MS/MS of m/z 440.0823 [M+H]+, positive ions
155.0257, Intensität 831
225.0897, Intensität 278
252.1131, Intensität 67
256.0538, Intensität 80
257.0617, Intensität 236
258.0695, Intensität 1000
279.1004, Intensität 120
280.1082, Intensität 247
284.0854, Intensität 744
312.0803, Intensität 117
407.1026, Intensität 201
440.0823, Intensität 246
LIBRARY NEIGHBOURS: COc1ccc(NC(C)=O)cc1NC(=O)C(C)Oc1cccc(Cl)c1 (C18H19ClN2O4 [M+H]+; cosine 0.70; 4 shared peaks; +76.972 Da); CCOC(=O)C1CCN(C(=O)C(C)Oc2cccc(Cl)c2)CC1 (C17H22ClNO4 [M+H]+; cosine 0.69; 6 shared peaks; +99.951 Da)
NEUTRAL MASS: 439.0757
FORMULA: C22H18ClN3O3S
SMILES: CC(Oc1cccc(Cl)c1)C(=O)Nc1ccc2c(c1)Sc1ncccc1C(=O)N2C
INSTRUMENT: Orbitrap ID-X
COLLISION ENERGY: 30% (normalized)
